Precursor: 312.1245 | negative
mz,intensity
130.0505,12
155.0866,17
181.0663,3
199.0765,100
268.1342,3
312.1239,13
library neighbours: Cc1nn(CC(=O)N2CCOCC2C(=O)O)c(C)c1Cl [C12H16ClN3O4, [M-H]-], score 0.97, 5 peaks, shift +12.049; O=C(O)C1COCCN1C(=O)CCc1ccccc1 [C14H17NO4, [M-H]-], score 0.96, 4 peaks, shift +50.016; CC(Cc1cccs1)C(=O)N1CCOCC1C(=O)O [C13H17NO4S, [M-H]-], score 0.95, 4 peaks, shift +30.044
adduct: [M-H]-
neutral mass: 313.1314
formula: C18H19NO4
fragments: 268.1342 C17H18NO2-, 155.0866 C12H11-, 130.0505 C5H8NO3-
neutral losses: CO2 (carbon dioxide) to 268.1342
smiles: C1OCCN(C(=O)CCc2ccc3ccccc3c2)C1C(=O)O
instrument: Bruker timsTOF Pro 2
collision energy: 20 eV
ccs: 179.2
